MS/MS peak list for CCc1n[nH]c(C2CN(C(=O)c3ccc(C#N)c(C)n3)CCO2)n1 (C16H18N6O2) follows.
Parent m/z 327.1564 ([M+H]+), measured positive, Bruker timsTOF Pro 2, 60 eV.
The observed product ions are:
63.023 5; 90.034 45 <C6H4N+>; 98.071 3 <C4H8N3+>; 110.071 3 <C5H8N3+>; 111.079 4; 117.045 100 <C7H5N2+>; 119.061 5 <C7H7N2+>; 122.072 4 <C6H8N3+>; 124.087 3 <C6H10N3+>; 131.060 3 <C8H7N2+>; 138.067 6 <C6H8N3O+>; 144.056 18 <C8H6N3+>; 151.099 7 <C7H11N4+>; 186.068 2 <C10H8N3O+>
Collision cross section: 178.9
